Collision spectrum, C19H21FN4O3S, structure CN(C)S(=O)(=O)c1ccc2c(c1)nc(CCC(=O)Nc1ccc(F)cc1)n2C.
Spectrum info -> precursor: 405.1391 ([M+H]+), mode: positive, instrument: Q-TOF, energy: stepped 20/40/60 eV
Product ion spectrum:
big peaks: 186.080 / 294.091 [C13H16N3O3S+] / 405.140 [C19H22FN4O3S+]
mid-size peaks: 144.069 / 145.076 [C9H9N2+] / 148.057 [C9H7FN+] / 158.085 / 161.072
small peaks: 209.039 / 252.081 / 266.096 / 277.089 / 387.130 [C19H20FN4O2S+]
